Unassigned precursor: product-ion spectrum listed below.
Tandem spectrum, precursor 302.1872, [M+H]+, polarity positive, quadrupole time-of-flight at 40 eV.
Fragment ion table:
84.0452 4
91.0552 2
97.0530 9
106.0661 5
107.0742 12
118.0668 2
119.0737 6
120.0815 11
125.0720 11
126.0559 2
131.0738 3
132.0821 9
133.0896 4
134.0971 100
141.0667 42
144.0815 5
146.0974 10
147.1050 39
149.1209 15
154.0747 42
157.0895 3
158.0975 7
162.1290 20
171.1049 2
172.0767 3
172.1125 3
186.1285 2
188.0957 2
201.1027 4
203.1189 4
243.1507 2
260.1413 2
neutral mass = 301.1790
precursor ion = C17H24N3O2+
fragments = 154.0747 C7H10N2O2+; 141.0667 C6H9N2O2+; 134.0971 C9H12N+
formula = C17H23N3O2
rdbe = 8
groups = aniline nitrogen, benzene ring, pyrimidine
name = 1,3-dimethyl-6-({[2-methyl-6-(propan-2-yl)phenyl]amino}methyl)-1,2,3,4-tetrahydropyrimidine-2,4-dione
smiles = Cc1cccc(C(C)C)c1NCc1cc(=O)n(C)c(=O)n1C
